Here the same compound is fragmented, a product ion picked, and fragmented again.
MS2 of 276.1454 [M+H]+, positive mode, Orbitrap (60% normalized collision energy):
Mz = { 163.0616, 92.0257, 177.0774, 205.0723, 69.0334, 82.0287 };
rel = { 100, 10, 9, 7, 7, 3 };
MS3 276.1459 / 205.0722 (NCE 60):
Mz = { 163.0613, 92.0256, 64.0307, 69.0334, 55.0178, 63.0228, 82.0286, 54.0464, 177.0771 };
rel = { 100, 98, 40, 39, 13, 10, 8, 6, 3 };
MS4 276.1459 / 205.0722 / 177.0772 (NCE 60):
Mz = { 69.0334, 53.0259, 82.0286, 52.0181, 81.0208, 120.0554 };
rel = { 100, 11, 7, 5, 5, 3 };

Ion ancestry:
C13H18N5O2+, minus C4H9N gives C9H9N4O2+, minus CO gives C8H9N4O+
Question: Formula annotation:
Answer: C13H17N5O2
Question: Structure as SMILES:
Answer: COc1ccc2nnc(CCC(=O)N3CCCC3)n2n1
